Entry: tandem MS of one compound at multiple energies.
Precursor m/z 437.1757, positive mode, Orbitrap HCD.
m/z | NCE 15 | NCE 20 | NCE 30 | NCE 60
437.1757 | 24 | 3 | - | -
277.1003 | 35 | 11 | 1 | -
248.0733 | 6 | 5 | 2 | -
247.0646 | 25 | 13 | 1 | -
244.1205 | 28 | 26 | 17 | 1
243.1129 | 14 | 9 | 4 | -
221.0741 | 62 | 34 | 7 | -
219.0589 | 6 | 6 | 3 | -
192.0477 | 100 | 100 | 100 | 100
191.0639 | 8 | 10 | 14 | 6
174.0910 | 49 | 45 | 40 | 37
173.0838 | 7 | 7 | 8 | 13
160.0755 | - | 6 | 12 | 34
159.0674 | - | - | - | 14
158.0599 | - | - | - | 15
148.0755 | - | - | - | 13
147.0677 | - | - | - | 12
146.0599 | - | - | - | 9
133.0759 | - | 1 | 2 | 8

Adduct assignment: [M+H]+
MolecularFormula: C22H24N6O2S
Molecule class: Organoheterocyclic compounds > Azoles > Tetrazoles
Connectivity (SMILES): COc1ccc2c(CCNC(=O)C(C)Sc3nnnn3-c3cccc(C)c3)c[nH]c2c1
